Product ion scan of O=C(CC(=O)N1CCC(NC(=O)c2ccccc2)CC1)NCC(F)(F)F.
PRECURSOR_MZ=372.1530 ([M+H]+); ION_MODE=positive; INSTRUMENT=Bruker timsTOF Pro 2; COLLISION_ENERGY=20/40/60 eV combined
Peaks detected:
372.1539:58 273.1243:34 251.1008:4 231.1138:21 205.1344:26 105.0344:100 84.0814:4 77.0395:24
Collision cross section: 184.0
